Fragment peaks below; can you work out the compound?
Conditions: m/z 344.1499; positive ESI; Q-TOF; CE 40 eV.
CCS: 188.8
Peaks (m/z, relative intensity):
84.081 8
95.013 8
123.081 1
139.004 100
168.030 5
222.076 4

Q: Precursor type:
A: [M+H]+
Q: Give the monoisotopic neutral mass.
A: 343.1420
Q: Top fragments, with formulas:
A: 222.076 C11H12NO4+, 168.030 C7H6NO4+, 139.004 C6H3O4+, 95.013 C5H3O2+, 84.081 C5H10N+
Q: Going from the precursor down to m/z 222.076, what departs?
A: C8H10O
Q: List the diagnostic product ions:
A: 84.081 = tetrahydropyridinium (piperidine type)
Q: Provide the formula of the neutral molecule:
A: C19H21NO5
Q: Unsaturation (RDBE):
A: 10
Q: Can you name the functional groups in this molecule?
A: carboxylic acid, amide, benzene ring, piperidine, furan
Q: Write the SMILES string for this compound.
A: Cc1ccc(C)c(OC2CCN(C(=O)c3ccc(C(=O)O)o3)CC2)c1
